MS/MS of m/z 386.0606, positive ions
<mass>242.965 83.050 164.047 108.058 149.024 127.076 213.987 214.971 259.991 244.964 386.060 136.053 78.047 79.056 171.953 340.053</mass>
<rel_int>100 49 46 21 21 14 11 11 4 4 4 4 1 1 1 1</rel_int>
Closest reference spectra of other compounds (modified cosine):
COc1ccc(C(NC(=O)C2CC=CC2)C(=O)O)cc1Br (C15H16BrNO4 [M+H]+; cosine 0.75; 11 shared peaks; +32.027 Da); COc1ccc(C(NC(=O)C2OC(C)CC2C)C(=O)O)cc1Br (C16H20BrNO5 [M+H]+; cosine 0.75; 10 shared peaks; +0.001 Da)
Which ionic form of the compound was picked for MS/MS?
[M+H]+
Neutral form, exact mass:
385.0525
Which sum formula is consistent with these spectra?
C16H20BrNO5
Assigned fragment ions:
242.965 C9H8BrO3+; 108.058 C7H8O+; 83.050 C5H7O+
Annotation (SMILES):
COc1ccc(C(NC(=O)CC2CCOCC2)C(=O)O)cc1Br
Instrument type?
Bruker timsTOF Pro 2
CE:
20/40/60 eV combined
Collision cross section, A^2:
184.0
